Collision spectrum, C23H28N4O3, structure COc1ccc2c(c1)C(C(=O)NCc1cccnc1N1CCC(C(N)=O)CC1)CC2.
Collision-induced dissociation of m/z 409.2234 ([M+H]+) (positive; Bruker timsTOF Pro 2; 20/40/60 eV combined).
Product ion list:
(92.0499 7) (107.0608 8) (109.0762 7) (110.0604 16) (147.0809 19) (161.1076 8) (173.1077 100) (189.1025 23) (200.1185 10) (206.1290 39) (218.1290 38) (409.2238 79)
